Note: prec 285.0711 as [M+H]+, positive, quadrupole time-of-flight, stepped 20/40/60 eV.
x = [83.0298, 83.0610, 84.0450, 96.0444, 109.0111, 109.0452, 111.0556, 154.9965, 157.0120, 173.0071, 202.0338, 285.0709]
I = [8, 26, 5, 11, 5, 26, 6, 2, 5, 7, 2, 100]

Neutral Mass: 284.0631
Precursor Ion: C12H14FN2O3S+
Fragments: 109.0452 C7H6F+, 96.0444 C5H6NO+, 83.0610 C4H7N2+
Diagnostic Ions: 109.0452 = fluorobenzyl
Formula: C12H13FN2O3S
Rdbe: 7
Groups: sulfonamide, benzene ring, aryl fluoride
Name: 3-fluoro-2-methyl-N-[(4-methyl-1,3-oxazol-5-yl)methyl]benzene-1-sulfonamide
Smiles: Cc1ncoc1CNS(=O)(=O)c1cccc(F)c1C
